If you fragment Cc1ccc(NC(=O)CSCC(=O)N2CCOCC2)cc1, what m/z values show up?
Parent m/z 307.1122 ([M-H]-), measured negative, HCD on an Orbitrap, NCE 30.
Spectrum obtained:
```
peak(41.0028, 1000) C2HO-
peak(58.9955, 80) C2H3S-
peak(86.0607, 24) C4H8NO-
peak(86.9904, 447) C3H3OS-
peak(106.0656, 630) C7H8N-
peak(144.0447, 69)
peak(148.0760, 275) C9H10NO-
peak(160.0765, 24)
peak(178.0323, 318) C9H8NOS-
peak(186.0551, 101)
peak(187.0633, 27)
peak(204.0665, 23)
peak(220.0429, 221) C11H10NO2S-
peak(273.1234, 256)
peak(307.1113, 71) C15H19N2O3S-
```
